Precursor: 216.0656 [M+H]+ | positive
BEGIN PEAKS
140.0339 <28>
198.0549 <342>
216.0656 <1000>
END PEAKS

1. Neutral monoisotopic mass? 215.0582
2. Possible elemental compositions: C12H9NO3 (+0.4 ppm), C5H15ClN3O2P (-3.3 ppm), C6H15Cl2N3O (-4.2 ppm), C9H10FNO4 (-4.9 ppm); 7 CHNOPSFCl formulas within 5 ppm
3. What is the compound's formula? C12H9NO3
4. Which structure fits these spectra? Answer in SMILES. O=C(O)c1ccncc1Oc1ccccc1
5. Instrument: Orbitrap ID-X
6. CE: NCE 20
